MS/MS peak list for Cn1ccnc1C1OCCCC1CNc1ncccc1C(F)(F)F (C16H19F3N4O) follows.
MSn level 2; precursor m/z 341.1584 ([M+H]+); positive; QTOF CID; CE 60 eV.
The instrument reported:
mz	rel. int.	ion
83.0610	0.04	C4H7N2+
95.0609	0.10	C5H7N2+
96.0685	0.06	C5H8N2+
107.0610	0.23
108.0249	0.03	C6H3FN+
109.0768	0.03
120.0688	0.07
121.0766	0.23	C7H9N2+
122.0844	0.27	C7H10N2+
128.0314	1.00
133.0769	0.11
134.0837	0.07	C8H10N2+
135.0914	0.03	C8H11N2+
147.0926	0.04
149.1081	0.16
155.0424	0.12
167.1191	0.24	C9H15N2O+
175.0487	0.08	C7H6F3N2+
179.1191	0.03	C10H15N2O+
CCS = 170.7
